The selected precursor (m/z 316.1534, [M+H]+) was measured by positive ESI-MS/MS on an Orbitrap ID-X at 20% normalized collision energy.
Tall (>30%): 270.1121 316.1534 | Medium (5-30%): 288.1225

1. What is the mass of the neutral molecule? 315.1471
2. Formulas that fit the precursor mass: C11H18FN7O3 (+1.9 ppm), C16H23F2NOS (-2.3 ppm), C18H21NO4 (-3.0 ppm); 17 CHNOPSFCl formulas within 5 ppm
3. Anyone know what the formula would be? C18H21NO4
4. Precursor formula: C18H22NO4+
5. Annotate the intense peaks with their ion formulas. 288.1225 C16H18NO4+, 270.1121 C16H16NO3+
6. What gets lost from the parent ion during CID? C2H4 (ethylene) to 288.1225, C2H6O (ethanol) to 270.1121
7. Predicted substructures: ester; benzene ring; pyridine
8. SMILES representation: CCCn1c(C)c(C(=O)OCC)c(O)c(-c2ccccc2)c1=O
